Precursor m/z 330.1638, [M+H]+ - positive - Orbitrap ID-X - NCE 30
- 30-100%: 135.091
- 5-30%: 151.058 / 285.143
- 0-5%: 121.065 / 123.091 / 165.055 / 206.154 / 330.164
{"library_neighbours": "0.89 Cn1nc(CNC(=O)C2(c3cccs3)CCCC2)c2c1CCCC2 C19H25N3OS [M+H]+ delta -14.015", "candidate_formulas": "C18H23N3OS (+1.0 ppm), C15H21F6N (-3.9 ppm), C23H20FN (-4.4 ppm); 21 CHNOPSFCl formulas within 5 ppm", "formula": "C18H23N3OS", "fragments": "151.058 C9H11S+; 135.091 C8H11N2+", "rdbe": "9", "groups": "amide, thiophene, pyrazole", "smiles": "O=C(NCc1cc(C2CC2)n(C)n1)C1(c2cccs2)CCCC1"}
